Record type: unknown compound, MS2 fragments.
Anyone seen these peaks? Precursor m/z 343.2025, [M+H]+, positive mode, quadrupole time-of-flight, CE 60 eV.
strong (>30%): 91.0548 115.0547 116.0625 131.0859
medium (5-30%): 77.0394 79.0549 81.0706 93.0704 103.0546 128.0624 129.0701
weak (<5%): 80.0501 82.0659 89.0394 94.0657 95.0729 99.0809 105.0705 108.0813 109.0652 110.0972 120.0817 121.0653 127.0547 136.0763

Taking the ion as [M+H]+, the neutral mass is 343.2025 - 1.0073 = 342.1952 Da.
A 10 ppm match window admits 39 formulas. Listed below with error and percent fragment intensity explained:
C13H26N8OS +0.6 ppm, 95%
C20H26N2O3 +2.6 ppm, 96%
C14H27N6O2P +5.6 ppm, 99%
C13H23FN8O2 +7.1 ppm, 95%
C15H24F2N6O -8.0 ppm, 95%
C20H26N2O3 and C14H27N6O2P explain the fragments about equally well. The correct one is C20H26N2O3 (+2.6 ppm, RDBE 9).
Identify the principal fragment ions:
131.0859 C10H11+, loss of C10H16N2O3
129.0701 C10H9+, loss of C10H18N2O3
116.0625 C9H8+, loss of C11H19N2O3
115.0547 C9H7+, loss of C11H20N2O3
91.0548 C7H7+, loss of C13H20N2O3; benzyl/tropylium
81.0706 C6H9+, loss of C14H18N2O3
77.0394 C6H5+, loss of C14H22N2O3; phenyl
Formula C20H26N2O3 - structure COC(=O)C1CC12CCN(C(=O)NCc1ccc(C3CC3)cc1)CC2.
